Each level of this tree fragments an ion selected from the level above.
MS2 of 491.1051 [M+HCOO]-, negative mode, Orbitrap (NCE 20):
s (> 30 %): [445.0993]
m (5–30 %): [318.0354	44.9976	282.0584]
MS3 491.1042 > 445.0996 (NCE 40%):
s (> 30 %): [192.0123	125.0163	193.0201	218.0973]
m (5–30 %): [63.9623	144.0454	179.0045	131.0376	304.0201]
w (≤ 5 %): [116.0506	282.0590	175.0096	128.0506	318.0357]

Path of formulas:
C23H24ClN2O6S- -(CH2O2)-> C22H22ClN2O4S-
1. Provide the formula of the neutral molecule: C22H23ClN2O4S
2. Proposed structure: O=C(Cn1cc(S(=O)(=O)Cc2ccccc2Cl)c2ccccc21)NCC1CCCO1
